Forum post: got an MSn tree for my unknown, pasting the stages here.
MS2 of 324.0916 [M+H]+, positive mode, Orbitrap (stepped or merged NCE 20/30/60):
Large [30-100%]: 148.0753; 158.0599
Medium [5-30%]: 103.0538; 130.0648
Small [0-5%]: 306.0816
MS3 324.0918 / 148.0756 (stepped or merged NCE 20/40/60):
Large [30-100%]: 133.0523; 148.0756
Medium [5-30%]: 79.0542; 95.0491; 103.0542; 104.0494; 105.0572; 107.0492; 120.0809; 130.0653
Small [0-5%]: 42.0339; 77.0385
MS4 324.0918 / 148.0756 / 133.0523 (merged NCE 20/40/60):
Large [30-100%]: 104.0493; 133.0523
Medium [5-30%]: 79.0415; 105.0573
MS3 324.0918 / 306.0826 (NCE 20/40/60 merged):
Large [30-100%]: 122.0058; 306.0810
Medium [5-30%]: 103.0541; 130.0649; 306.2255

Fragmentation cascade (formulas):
C16H14N5OS+, minus H2O gives C16H12N5S+
Formula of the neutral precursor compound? C16H13N5OS
Proposed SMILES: c1n[nH]c(-c2nccs2)c1NC(=O)c1cccc2c1ccn2C
